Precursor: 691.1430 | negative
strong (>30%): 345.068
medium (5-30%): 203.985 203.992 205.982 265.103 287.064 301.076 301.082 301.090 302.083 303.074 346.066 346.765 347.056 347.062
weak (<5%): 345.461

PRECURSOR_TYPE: [2M-H]-. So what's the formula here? C14H19ClN2O4S. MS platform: Bruker timsTOF Pro 2. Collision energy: 60 eV. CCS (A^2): 252.5.
